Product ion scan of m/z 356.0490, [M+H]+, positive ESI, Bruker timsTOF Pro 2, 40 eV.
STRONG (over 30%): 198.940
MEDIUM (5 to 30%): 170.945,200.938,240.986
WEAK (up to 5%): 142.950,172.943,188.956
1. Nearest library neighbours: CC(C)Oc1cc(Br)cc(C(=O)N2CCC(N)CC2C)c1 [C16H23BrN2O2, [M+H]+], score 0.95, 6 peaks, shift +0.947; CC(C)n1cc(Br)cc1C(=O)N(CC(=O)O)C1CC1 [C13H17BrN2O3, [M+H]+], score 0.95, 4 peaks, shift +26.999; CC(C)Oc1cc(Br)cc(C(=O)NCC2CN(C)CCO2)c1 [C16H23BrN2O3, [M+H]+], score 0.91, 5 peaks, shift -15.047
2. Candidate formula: C15H18BrNO4
3. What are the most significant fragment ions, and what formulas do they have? 240.986 C10H10BrO2+; 198.940 C7H4BrO2+; 170.945 C6H4BrO+; 142.950 C5H4Br+
4. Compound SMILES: CC(C)Oc1cc(Br)cc(C(=O)N2CCC(C(=O)O)C2)c1
